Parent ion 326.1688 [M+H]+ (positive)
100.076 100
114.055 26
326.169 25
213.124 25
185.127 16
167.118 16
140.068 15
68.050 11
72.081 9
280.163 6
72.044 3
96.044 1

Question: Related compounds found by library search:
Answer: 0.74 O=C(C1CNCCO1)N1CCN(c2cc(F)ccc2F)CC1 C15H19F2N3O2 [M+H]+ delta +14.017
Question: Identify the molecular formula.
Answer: C13H22F3N3O3
Question: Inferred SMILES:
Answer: CCN(CCN(C)CC(F)(F)F)C(=O)C1CCC(C(=O)O)N1
Question: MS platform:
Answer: Bruker timsTOF Pro 2
Question: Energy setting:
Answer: stepped 20/40/60 eV
Question: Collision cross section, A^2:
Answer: 163.2
